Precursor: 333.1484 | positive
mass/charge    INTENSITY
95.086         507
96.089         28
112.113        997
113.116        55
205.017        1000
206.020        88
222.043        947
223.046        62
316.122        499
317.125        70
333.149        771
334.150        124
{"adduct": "[M+H]+", "neutral_mass": "332.1404", "formula": "C17H21ClN4O", "smiles": "NCC1CCC(NC(=O)c2ccn(-c3ccc(Cl)cc3)n2)CC1", "instrument": "Bruker timsTOF Pro 2", "collision_energy": "20 eV", "ccs": "188.6"}
